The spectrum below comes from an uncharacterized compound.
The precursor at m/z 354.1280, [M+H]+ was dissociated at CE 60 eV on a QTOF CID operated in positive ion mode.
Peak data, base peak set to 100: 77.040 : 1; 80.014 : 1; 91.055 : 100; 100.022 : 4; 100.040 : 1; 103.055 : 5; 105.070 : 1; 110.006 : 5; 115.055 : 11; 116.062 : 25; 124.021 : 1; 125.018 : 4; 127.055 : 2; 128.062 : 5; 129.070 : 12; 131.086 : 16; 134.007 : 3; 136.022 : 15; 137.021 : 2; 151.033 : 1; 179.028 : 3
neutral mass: 353.1198
fragments: 131.086 C10H11+; 129.070 C10H9+; 128.062 C10H8+; 125.018 C5H5N2S+; 116.062 C9H8+; 115.055 C9H7+; 103.055 C8H7+; 91.055 C7H7+
formula: C19H19N3O2S
groups: amide, benzene ring, thiophene
name: 1-(2-benzylazetidin-1-yl)-3-[3-(thiophen-2-yl)-1,2,4-oxadiazol-5-yl]propan-1-one
smiles: C(=O)(CCc1nc(-c2cccs2)no1)N1CCC1Cc1ccccc1
